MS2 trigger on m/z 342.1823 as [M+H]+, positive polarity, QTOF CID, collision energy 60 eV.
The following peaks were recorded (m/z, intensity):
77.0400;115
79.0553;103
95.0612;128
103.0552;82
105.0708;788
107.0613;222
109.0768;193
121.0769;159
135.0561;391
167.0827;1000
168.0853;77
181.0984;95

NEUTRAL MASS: 341.1739
PRECURSOR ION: C19H24N3O3+
FRAGMENTS: 167.0827 C8H11N2O2+; 135.0561 C7H7N2O+; 109.0768 C6H9N2+; 107.0613 C6H7N2+; 105.0708 C8H9+
FORMULA: C19H23N3O3
RDBE: 10
SMILES: C(=O)(OC)C1CN(C(=O)Cc2ccc(C)cc2)CC1c1cncn1C
